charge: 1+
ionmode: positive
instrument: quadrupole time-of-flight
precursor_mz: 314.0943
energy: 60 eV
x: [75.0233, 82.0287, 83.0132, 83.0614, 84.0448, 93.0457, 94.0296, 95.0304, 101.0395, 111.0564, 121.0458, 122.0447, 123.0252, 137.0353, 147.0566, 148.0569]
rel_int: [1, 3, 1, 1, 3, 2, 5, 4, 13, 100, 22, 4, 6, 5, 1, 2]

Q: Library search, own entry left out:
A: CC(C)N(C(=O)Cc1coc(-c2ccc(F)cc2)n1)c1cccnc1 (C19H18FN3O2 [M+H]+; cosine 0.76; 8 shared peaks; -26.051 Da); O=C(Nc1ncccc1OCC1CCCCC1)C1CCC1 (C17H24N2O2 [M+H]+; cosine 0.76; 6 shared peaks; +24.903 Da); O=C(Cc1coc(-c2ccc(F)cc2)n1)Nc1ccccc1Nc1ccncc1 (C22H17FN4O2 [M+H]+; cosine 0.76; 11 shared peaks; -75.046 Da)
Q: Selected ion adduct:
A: [M+H]+
Q: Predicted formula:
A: C16H12FN3O3
Q: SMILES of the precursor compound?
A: O=C(Cc1coc(-c2ccc(F)cc2)n1)Nc1cnccc1O
Q: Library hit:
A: 2-[2-(4-fluorophenyl)-1,3-oxazol-4-yl]-N-(4-hydroxypyridin-3-yl)acetamide
